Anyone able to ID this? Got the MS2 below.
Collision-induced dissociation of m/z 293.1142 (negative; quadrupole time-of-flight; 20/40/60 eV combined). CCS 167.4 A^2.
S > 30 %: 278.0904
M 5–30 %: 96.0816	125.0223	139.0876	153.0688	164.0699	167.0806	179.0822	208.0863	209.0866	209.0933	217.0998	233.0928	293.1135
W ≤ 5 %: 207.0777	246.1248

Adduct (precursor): [M-H]-
Formula: C14H18N2O5
SMILES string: CNC(=O)C1CCCCN1C(=O)c1cc(=O)c(OC)co1
Can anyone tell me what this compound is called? 1-(5-methoxy-4-oxo-4H-pyran-2-carbonyl)-N-methylpiperidine-2-carboxamide
